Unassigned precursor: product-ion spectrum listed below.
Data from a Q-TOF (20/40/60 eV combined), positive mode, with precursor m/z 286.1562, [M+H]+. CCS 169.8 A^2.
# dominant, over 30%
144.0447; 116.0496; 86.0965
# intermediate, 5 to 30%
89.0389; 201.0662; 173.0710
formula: C16H19N3O2
smiles: O=C(NCC(=O)N1CCCCC1)c1cc2ccccn2c1
name: N-[2-oxo-2-(piperidin-1-yl)ethyl]indolizine-2-carboxamide
